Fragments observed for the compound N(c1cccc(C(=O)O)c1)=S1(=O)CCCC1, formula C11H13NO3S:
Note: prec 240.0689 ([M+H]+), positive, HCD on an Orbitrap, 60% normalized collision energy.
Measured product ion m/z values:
m/z 46.9949 16, 53.0384 14 C4H5+, 55.0541 22 C4H7+, 65.0384 100, 68.0493 7, 80.0493 84, 81.0333 19, 89.0417 53, 90.0336 91, 92.0493 21, 96.0442 9, 105.0337 13 C7H5O+, 108.0442 23, 118.0286 14, 136.0392 25, 152.0341 8.
